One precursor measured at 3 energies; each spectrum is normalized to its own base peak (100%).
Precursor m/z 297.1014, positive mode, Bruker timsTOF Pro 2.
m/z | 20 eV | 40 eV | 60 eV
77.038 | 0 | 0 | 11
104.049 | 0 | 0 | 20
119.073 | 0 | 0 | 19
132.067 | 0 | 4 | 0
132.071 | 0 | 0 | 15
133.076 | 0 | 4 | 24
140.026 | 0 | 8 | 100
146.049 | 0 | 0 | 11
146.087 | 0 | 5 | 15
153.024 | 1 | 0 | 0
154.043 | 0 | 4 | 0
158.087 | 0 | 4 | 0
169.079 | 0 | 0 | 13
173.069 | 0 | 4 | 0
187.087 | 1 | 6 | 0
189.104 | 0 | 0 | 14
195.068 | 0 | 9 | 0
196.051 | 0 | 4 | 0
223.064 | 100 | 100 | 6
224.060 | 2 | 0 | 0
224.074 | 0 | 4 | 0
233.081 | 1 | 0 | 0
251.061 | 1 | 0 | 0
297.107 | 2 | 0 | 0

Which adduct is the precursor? [M+H]+
Determine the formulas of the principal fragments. 223.064 C11H12ClN2O+, 77.038 C6H5+
Based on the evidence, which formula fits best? C14H17ClN2O3
SMILES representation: CCOC(=O)CNc1cc(N2CCCC2=O)ccc1Cl
